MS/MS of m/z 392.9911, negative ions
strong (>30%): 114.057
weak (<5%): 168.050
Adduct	[M-H]-
Neutral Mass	393.9987
Formula	C16H15BrN2O3S
Name	1-{2-[2-(3-bromophenyl)-1,3-thiazol-4-yl]acetyl}pyrrolidine-2-carboxylic acid
Smiles	O=C(O)C1CCCN1C(=O)Cc1csc(-c2cccc(Br)c2)n1
Instrument	Bruker timsTOF Pro 2
Collision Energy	40 eV
Ccs	190.8
